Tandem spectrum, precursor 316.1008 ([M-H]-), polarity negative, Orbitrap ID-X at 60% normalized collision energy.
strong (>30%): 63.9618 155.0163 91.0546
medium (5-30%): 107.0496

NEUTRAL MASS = 317.1086
FORMULA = C17H19NO3S
NAME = N-phenyl-4-tosylbutanamide
SMILES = Cc1ccc(S(=O)(=O)CCCC(=O)Nc2ccccc2)cc1
